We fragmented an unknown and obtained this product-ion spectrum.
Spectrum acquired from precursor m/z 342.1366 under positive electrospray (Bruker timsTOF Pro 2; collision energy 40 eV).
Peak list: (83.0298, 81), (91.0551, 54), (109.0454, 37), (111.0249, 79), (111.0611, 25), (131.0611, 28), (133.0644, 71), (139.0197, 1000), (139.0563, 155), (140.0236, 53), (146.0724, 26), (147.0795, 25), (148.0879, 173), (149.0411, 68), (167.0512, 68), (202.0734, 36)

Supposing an [M+H]+ ion, M works out to 342.1366 - 1.0073 = 341.1293 Da.
Elemental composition C17H16FN5O2 (+1.5 ppm, RDBE 12), picked from 55 formulas within 10 ppm.
Product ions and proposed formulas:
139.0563 C8H8FO+, loss of C9H9N5O
139.0197 C7H4FO2+, loss of C10H13N5
133.0644 C9H9O+, loss of C8H8FN5O
111.0249 C6H4FO+, loss of C11H13N5O
83.0298 C5H4F+, loss of C12H13N5O2
Cleavage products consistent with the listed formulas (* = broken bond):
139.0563 *c1cccc(F)c1OCC
139.0197 *Oc1c(F)cccc1C(*)=O
111.0249 *Oc1c(*)cccc1F
The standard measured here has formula C17H16FN5O2 and structure CCOc1c(F)cccc1C(=O)Nc1ccc(C)c(-n2cnnn2)c1.
